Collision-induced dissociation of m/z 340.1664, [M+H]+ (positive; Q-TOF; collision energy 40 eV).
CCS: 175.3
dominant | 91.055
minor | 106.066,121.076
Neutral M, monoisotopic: 339.1583
Which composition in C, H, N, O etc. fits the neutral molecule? C19H21N3O3
Assign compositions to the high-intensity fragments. 106.066 C7H8N+, 91.055 C7H7+
Any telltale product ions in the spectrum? 91.055 = benzyl/tropylium
Rings/DBs: 11
Predicted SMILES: O1CC(=O)N(Cc2ccccc2)C(C(=O)NCc2ccc(C)nc2)C1
